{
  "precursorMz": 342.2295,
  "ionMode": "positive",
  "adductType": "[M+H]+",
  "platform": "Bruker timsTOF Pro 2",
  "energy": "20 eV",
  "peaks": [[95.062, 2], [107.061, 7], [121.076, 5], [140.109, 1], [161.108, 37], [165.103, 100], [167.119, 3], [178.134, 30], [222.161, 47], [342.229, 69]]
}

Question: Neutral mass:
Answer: 341.2216
Question: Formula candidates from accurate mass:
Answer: C19H27N5O (+1.9 ppm), C13H29F2N5O3 (-4.8 ppm), C16H33F2NO2S (+6.5 ppm); 18 CHNOPSFCl formulas within 10 ppm
Question: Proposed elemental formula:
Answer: C19H27N5O
Question: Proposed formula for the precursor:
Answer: C19H28N5O+
Question: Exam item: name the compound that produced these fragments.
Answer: N-[(2R,3S)-2-(1-methyl-1H-pyrazol-4-yl)oxan-3-yl]-1-(pyridin-2-yl)piperidin-4-amine
Question: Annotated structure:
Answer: Cn1cc(C2OCCCC2NC2CCN(c3ccccn3)CC2)cn1
